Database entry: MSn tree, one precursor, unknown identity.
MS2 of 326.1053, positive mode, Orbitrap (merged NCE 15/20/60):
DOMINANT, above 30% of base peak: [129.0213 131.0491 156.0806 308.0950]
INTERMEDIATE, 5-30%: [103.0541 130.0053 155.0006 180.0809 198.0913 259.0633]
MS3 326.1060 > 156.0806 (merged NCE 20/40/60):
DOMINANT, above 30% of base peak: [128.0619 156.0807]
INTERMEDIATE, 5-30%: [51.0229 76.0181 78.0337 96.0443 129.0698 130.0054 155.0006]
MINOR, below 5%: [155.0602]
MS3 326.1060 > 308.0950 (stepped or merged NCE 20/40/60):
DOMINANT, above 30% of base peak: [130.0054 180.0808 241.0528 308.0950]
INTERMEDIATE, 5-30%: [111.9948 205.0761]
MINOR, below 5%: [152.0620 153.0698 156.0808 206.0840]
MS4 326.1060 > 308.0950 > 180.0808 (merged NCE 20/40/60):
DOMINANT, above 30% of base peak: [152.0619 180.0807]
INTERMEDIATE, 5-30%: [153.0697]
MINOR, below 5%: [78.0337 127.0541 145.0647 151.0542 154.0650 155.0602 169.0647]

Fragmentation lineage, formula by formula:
C18H17ClN3O+ -(C7H7ClN2O)-> C11H10N+
C18H17ClN3O+ -(H2O)-> C18H15ClN3+ -(C5H5ClN2)-> C13H10N+
Ion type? [M+H]+
What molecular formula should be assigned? C18H16ClN3O
Structure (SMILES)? O=C(CC(c1ccccc1)n1cccc1)Nc1ccc(Cl)cn1
